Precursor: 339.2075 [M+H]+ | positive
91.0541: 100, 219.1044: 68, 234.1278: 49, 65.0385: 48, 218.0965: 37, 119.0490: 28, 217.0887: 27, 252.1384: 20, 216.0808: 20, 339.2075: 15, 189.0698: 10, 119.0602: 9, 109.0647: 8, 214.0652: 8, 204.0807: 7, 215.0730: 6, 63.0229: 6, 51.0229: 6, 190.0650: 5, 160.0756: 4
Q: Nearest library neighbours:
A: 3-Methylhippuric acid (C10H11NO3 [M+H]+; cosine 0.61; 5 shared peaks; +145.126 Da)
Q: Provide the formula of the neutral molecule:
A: C21H26N2O2
Q: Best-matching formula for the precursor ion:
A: C21H27N2O2+
Q: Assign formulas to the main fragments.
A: 234.1278 C17H16N+; 219.1044 C16H13N+; 91.0541 C7H7+
Q: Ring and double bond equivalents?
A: 10
Q: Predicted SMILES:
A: CC(C)c1ccccc1NC(=O)c1ccc(CN2CCOCC2)cc1
Q: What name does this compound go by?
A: N-(2-isopropylphenyl)-4-(4-morpholinylmethyl)benzamide
Q: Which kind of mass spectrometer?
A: Orbitrap ID-X, MSn scans merged into one pseudo-MS2
Q: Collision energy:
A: merged NCE 20/30/40/60
